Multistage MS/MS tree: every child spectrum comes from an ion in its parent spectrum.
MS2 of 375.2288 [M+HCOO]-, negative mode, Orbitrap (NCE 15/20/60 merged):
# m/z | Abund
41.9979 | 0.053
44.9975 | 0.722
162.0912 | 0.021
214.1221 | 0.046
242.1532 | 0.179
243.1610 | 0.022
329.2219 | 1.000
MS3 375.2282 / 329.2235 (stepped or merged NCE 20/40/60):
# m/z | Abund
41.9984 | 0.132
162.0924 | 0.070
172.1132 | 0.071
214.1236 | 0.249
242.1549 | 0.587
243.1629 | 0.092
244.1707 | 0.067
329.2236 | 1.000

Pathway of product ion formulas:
C21H31N2O4-, minus CH2O2 gives C20H29N2O2-
MolecularFormula: C20H30N2O2. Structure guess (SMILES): CC(C)NC(=O)C1(c2ccc(NC(=O)C(C)C)cc2)CCCCC1.
